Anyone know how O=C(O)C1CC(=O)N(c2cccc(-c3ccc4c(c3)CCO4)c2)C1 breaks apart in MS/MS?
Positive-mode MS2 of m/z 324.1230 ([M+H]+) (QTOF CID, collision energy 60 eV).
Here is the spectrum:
152.0624: 100.0
165.0704: 76.5
167.0834: 78.3
177.0701: 30.1
178.0777: 70.0
179.0839: 39.3
180.0826: 43.8
195.0801: 38.1
196.0856: 86.0
209.0847: 24.4
222.0919: 24.3
224.1075: 83.4
